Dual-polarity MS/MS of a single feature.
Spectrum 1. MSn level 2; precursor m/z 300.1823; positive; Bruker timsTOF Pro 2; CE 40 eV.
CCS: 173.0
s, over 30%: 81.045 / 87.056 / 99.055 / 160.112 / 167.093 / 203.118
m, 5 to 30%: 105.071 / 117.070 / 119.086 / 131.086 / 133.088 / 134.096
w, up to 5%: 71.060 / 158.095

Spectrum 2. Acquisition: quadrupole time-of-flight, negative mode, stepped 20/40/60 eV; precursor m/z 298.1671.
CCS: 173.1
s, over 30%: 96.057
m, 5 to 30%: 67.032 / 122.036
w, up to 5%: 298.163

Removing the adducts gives 299.1750 from 300.1823 as [M+H]+, 299.1744 from 298.1671 as [M-H]-.
1. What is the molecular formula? C16H21N5O
2. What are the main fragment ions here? from the [M-H]- precursor, 122.036 C5H4N3O-; 96.057 C4H6N3-; 67.032 C3H3N2-
3. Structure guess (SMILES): O=C(NCCN1CCc2ccccc2C1)NCc1cc[nH]n1
